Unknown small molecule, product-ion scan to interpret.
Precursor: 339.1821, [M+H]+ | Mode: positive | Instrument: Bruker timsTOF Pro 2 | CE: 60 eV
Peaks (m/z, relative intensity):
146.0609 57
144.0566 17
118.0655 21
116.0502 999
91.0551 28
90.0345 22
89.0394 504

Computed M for [M+H]+: 339.1821 - 1.0073 = 338.1748
Formula: C19H22N4O2, +1.6 ppm, RDBE 11 (one of 38 candidates at 10 ppm).
Fragment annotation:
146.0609 C9H8NO+, loss of C10H15N3O
116.0502 C8H6N+, loss of C11H17N3O2
89.0394 C7H5+, loss of C12H18N4O2
Assigned: 4-methoxy-3-{[1-(5-methyl-1,3,4-oxadiazol-2-yl)-6-azaspiro[2.5]octan-6-yl]methyl}benzonitrile / C19H22N4O2 / COc1ccc(C#N)cc1CN1CCC2(CC1)CC2c1nnc(C)o1
The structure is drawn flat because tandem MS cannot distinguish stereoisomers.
